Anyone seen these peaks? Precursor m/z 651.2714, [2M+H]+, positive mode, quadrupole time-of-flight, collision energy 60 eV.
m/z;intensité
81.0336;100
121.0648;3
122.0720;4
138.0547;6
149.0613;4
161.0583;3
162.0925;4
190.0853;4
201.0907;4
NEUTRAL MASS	325.1314
FORMULA	C19H19NO4
RDBE	11
NAME	N,N-bis[(furan-2-yl)methyl]-2-(4-methylphenoxy)acetamide
SMILES	Cc1ccc(OCC(=O)N(Cc2ccco2)Cc2ccco2)cc1
